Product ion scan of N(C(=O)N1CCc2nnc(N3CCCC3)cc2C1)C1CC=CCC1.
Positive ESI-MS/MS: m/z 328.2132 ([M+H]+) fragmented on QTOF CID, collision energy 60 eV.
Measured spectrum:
107.061 20
122.072 7
133.064 9
134.072 33
135.082 11
176.119 21
177.126 19
201.114 8
202.122 36
203.130 100
205.145 25
